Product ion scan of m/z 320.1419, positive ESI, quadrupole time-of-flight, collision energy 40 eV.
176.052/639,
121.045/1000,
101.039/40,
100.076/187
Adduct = [M+H]+
Neutral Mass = 319.1332
Candidate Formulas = C9H24ClFN5O2P (+1.9 ppm), C16H18FN3O3 (+4.4 ppm), C14H20F3N3S (+5.1 ppm), C13H19F6NO (-7.7 ppm), C21H18FNO (-8.2 ppm); 43 CHNOPSFCl formulas within 10 ppm
Formula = C16H18FN3O3
Smiles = COC1CC(C(N)=O)N(Cc2ncc(-c3cccc(F)c3)o2)C1
Name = (2S,4S)-1-{[5-(3-fluorophenyl)-1,3-oxazol-2-yl]methyl}-4-methoxypyrrolidine-2-carboxamide
